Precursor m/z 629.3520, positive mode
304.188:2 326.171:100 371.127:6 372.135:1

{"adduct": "[2M+Na]+", "formula": "C14H21N7O", "instrument": "Bruker timsTOF Pro 2", "collision_energy": "20 eV", "ccs": "256.8"}
